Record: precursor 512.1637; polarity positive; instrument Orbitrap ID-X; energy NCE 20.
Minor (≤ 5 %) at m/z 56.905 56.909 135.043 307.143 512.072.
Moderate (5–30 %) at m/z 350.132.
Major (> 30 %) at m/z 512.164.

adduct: [M+H]+
formula: C29H25N3O4S
smiles: Cc1ccccc1C(=O)N1CCc2cc(-c3nc(NC(=O)Cc4ccc5c(c4)OCO5)sc3C)ccc21
